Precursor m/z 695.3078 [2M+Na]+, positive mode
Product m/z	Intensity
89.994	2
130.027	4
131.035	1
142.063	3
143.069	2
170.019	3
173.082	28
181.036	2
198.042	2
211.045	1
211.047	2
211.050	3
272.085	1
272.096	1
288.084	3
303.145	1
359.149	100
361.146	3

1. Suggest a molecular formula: C19H20N4O2
2. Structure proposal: CCCOc1ccccc1NC(=O)c1cn(Cc2ccccc2)nn1
3. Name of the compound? 1-benzyl-N-(2-propoxyphenyl)-1H-1,2,3-triazole-4-carboxamide
4. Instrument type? Bruker timsTOF Pro 2
5. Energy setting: 60 eV
6. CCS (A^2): 279.1
